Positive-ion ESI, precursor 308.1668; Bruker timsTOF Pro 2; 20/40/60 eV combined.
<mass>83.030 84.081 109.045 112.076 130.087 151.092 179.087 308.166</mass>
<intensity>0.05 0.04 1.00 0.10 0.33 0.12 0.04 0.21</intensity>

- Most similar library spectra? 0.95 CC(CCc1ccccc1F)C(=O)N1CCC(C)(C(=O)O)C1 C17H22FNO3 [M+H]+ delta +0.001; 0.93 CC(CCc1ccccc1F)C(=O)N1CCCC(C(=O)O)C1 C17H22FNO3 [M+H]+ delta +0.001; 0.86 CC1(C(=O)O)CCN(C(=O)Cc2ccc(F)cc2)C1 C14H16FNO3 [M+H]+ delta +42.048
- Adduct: [M+H]+
- Write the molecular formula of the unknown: C17H22FNO3
- Which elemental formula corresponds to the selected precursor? C17H23FNO3+
- Marker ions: 109.045 = fluorobenzyl, 84.081 = tetrahydropyridinium (piperidine type)
- What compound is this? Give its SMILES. CC(CCc1ccccc1F)C(=O)N1CCC(C(=O)O)CC1
- What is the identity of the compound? 1-[4-(2-fluorophenyl)-2-methylbutanoyl]piperidine-4-carboxylic acid
